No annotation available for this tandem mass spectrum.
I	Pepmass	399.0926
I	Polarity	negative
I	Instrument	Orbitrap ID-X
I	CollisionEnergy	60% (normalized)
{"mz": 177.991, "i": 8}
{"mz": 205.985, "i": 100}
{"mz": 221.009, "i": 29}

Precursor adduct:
[M-H]-
Candidate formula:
C17H20O11
SMILES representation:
COc1c(OC2OC(CO)C(O)C(O)C2O)c(OC)c2oc(=O)ccc2c1O
Substance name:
5-Hydroxyisofraxidin 7-beta-D-Glucoside
